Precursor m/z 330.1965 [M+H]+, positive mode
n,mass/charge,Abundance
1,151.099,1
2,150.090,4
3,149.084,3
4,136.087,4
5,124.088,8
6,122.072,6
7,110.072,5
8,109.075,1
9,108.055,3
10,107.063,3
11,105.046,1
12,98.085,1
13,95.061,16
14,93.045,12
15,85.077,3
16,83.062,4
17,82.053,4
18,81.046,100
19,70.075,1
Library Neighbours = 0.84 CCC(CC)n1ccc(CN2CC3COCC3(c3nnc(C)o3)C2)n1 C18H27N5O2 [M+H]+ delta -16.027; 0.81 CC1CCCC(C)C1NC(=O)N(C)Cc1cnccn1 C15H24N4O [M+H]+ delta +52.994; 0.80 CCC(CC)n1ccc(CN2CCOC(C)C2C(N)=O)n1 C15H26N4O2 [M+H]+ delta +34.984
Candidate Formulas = C11H28FN5O3S (-1.4 ppm), C14H27N5O2S (+2.1 ppm), C19H24FN3O (-3.4 ppm), C21H28ClN (-5.5 ppm), C10H27N5O7 (-5.5 ppm); 24 CHNOPSFCl formulas within 10 ppm
Formula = C14H27N5O2S
Smiles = CCCN(CCC)S(=O)(=O)N1CCN(Cc2ccn[nH]2)CC1
Instrument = Bruker timsTOF Pro 2
Collision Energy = 60 eV
Ccs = 179.1
